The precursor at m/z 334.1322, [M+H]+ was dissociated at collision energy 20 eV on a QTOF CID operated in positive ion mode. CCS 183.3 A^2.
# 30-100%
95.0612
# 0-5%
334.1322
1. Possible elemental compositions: C14H23NO6S (+0.9 ppm), C17H20ClN3O2 (+1.6 ppm), C9H25Cl2N7S (-6.0 ppm), C12H20FN5O3S (-6.5 ppm); 58 CHNOPSFCl formulas within 10 ppm
2. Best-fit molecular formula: C17H20ClN3O2
3. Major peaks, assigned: 95.0612 C5H7N2+
4. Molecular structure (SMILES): Cc1cc(Cl)cc2c1N(C(=O)COCc1ccnn1C)CCC2
